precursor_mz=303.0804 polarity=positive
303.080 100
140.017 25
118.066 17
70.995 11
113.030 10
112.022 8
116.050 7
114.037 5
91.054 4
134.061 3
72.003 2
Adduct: [M+H]+
Candidate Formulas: C15H14N2O3S (+2.0 ppm), C10H21Cl2N2O2P (+4.5 ppm), C7H13ClF2N6O3 (+8.4 ppm), C12H18N2O3S2 (-9.1 ppm); 59 CHNOPSFCl formulas within 10 ppm
Formula: C15H14N2O3S
Precursor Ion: C15H15N2O3S+
Diagnostic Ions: 91.054 = benzyl/tropylium
Groups: carboxylic acid; amide; benzene ring; thiazole
Smiles: Cc1nc(C)c(C(=O)N2CC(C(=O)O)c3ccccc32)s1
Instrument: Bruker timsTOF Pro 2
Collision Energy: stepped 20/40/60 eV
Ccs: 167.7
